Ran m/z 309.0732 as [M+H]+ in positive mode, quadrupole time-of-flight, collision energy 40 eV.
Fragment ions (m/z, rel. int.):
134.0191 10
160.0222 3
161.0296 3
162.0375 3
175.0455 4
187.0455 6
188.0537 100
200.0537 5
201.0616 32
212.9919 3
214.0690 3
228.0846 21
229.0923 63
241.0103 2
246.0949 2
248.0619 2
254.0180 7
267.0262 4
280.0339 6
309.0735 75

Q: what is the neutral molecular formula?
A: C14H16N2O2S2
Q: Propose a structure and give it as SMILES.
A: NS(=O)(=O)c1ccc(-c2csc(C3CCCC3)n2)cc1
Q: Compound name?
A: 4-(2-cyclopentyl-1,3-thiazol-4-yl)benzene-1-sulfonamide
